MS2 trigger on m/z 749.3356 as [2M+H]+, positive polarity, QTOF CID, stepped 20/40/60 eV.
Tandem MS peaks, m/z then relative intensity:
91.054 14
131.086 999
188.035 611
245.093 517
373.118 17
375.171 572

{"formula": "C23H22N2O3", "fragments": "375.171 C23H23N2O3+, 245.093 C13H13N2O3+, 188.035 C10H6NO3+, 131.086 C10H11+", "groups": "amide; imide; benzene ring", "smiles": "CN1C(=O)c2ccc(C(=O)N(C3CC3)C3CCCc4ccccc43)cc2C1=O", "name": "N-cyclopropyl-2-methyl-1,3-dioxo-N-(1,2,3,4-tetrahydronaphthalen-1-yl)-2,3-dihydro-1H-isoindole-5-carboxamide"}
